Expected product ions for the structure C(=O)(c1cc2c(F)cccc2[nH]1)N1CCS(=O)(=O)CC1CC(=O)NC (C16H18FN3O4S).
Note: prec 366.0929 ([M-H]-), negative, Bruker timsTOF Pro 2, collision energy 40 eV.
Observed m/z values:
add_peak(98.0615, 0.17)[C5H8NO-] add_peak(134.0413, 0.95)[C8H5FN-] add_peak(177.0469, 1.00)[C9H6FN2O-] add_peak(191.0627, 0.05)[C10H8FN2O-] add_peak(203.0633, 0.27)[C11H8FN2O-] add_peak(217.0780, 0.42)[C12H10FN2O-] add_peak(256.0901, 0.07)[C14H11FN3O-]
